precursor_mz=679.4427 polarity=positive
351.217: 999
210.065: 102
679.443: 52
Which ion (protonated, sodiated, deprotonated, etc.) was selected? [2M+Na]+. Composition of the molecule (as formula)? C19H28N4O. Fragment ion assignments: 210.065 C10H9N3NaO+. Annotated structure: Cc1ccc2nc(CNC(=O)N3CCCC3CC(C)(C)C)cn2c1. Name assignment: 2-(2,2-dimethylpropyl)-N-({6-methylimidazo[1,2-a]pyridin-2-yl}methyl)pyrrolidine-1-carboxamide. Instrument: Bruker timsTOF Pro 2. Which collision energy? stepped 20/40/60 eV. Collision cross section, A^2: 260.8.
